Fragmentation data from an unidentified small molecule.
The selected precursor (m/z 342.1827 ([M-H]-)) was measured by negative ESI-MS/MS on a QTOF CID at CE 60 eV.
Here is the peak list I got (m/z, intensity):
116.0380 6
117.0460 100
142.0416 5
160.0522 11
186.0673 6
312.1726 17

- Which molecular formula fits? C19H25N3O3
- Does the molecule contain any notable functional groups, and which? amide; alcohol; benzene ring; imidazole
- Enter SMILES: O=C(NC1CCOC2(CCCCC2)C1)c1ccc2[nH]c(CO)nc2c1
